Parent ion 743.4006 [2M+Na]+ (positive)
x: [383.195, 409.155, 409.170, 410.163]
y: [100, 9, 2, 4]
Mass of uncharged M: 360.2049
Neutral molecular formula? C20H28N2O4
MS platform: Bruker timsTOF Pro 2
CE: 40 eV
CCS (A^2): 268.9
